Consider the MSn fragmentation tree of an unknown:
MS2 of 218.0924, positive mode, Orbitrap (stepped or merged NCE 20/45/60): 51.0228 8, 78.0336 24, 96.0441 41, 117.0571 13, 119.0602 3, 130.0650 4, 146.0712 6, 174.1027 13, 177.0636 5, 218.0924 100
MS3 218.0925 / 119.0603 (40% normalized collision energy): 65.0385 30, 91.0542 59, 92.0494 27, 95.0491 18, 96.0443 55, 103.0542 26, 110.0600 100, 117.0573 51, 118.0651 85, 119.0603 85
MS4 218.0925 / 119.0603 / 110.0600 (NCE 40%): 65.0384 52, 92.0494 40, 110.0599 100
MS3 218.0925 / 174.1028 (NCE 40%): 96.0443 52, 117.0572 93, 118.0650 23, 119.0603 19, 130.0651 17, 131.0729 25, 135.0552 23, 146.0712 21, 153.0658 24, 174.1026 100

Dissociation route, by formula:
C11H12N3O2+, minus CO2 gives C10H12N3+
adduct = [M+H]+
formula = C11H11N3O2
smiles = OC(=O)c1cnn(-c2ccccn2)c1CC
